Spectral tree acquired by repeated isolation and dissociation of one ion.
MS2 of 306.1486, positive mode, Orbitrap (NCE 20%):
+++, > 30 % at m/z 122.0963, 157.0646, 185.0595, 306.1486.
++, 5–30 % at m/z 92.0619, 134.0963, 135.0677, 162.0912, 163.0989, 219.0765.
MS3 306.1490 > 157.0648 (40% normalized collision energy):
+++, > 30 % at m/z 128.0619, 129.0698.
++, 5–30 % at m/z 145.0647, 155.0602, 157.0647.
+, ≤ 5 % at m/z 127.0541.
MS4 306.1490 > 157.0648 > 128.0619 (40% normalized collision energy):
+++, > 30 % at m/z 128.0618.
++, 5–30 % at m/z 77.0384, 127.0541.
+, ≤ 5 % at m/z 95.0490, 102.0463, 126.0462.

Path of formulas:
C20H20NO2+ -(C9H11NO)-> C11H9O+ -(CHO)-> C10H8+
Anyone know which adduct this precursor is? [M+H]+
Molecular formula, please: C20H19NO2
Resolved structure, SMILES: CCN(C(=O)COc1cccc2ccccc12)c1ccccc1
